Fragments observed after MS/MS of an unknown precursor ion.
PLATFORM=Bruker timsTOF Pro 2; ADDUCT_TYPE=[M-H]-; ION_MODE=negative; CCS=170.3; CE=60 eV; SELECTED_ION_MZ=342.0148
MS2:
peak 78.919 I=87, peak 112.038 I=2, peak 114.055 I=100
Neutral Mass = 343.0219
Precursor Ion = C14H14BrFNO3-
Diagnostic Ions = 78.919 = bromide
Formula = C14H15BrFNO3
Smiles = O=C(O)C1CCCN1C(=O)CCc1ccc(Br)cc1F
